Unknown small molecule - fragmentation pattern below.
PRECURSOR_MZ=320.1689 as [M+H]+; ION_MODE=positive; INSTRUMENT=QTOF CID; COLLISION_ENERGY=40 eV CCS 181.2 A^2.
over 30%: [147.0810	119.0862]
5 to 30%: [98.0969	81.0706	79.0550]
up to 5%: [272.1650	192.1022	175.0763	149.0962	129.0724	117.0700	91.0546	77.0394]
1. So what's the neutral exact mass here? 319.1606
2. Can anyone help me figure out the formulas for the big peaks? 147.0810 C10H11O+; 119.0862 C9H11+; 98.0969 C6H12N+; 81.0706 C6H9+; 79.0550 C6H7+
3. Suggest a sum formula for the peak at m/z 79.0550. C6H7+
4. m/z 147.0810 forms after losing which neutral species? C8H15NOS
5. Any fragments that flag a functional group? 91.0546 = benzyl/tropylium
6. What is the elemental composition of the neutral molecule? C18H25NO2S
7. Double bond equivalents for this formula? 7
8. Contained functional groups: amide, thioether, benzene ring
9. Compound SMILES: CSC1CCCC(NC(=O)C2Cc3cc(C)c(C)cc3O2)C1
